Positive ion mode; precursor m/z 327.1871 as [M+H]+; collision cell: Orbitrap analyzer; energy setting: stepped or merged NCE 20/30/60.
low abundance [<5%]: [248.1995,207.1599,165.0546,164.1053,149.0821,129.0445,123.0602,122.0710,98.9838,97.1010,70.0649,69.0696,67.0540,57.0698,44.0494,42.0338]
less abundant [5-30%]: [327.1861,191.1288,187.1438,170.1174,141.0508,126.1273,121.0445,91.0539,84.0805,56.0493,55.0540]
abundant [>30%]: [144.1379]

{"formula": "C17H24F2N2O2", "fragments": "144.1379 C8H18NO+, 141.0508 C8H7F2+, 126.1273 C8H16N+", "smiles": "CCC1(CO)CCN(C(=O)NC(C)c2ccc(F)cc2F)CC1", "name": "N-[(1R)-1-(2,4-difluorophenyl)ethyl]-4-ethyl-4-(hydroxymethyl)piperidine-1-carboxamide"}
